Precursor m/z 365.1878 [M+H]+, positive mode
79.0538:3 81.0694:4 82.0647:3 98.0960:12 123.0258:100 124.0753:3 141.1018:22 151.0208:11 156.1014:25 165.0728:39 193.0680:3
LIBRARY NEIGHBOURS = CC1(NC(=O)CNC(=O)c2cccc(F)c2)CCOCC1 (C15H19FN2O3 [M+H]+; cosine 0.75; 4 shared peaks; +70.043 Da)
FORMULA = C19H28N2O3S
PRECURSOR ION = C19H29N2O3S+
FRAGMENTS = 165.0728 C10H13S+, 156.1014 C8H14NO2+, 151.0208 C8H7OS+, 141.1018 C7H13N2O+, 123.0258 C7H7S+, 98.0960 C6H12N+, 81.0694 C6H9+, 79.0538 C6H7+
GROUPS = amide; methoxy; carbamate; thioether; benzene ring; piperidine
SMILES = COC(=O)N1CCC(CNC(=O)Cc2ccc(SC(C)C)cc2)CC1
INSTRUMENT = Orbitrap ID-X
COLLISION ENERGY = 60% (normalized)
